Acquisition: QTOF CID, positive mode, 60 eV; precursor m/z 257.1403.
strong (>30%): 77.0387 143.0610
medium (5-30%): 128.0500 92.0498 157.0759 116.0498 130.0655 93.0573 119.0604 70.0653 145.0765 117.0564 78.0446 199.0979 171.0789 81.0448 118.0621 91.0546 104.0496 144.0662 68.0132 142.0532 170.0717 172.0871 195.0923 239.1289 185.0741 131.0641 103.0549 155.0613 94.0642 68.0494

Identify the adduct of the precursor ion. [M+H]+
Best-fit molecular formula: C14H16N4O
Which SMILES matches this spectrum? OC1CCN(c2cc(Nc3ccccc3)ncn2)C1
